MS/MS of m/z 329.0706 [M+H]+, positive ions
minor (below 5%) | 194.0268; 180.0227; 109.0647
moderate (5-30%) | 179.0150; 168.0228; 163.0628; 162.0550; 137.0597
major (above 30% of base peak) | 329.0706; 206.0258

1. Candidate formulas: C8H17F4N2O3PS (-0.1 ppm), C9H17ClF4N2O2S (-0.7 ppm), C15H12N4O3S (+1.0 ppm), C14H14ClFN2O4 (+2.2 ppm), C10H12F4N4O2S (+4.9 ppm); 49 CHNOPSFCl formulas within 5 ppm
2. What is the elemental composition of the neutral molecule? C15H12N4O3S
3. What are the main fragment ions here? 137.0597 C8H9O2+
4. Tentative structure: COc1cccc(OCc2nn3c(-c4ccco4)nnc3s2)c1
5. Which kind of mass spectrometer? Orbitrap ID-X
6. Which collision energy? NCE 20%
